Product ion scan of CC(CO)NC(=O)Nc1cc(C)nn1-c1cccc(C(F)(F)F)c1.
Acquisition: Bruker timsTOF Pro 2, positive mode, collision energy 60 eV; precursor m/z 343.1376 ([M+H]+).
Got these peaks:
STRONG (> 30 %):
132.069 / 145.027 / 174.053 / 181.058
MEDIUM (5–30 %):
127.036 / 131.062 / 134.041 / 140.031 / 154.046 / 160.038 / 161.046 / 172.037 / 198.053 / 199.049 / 201.064 / 242.091
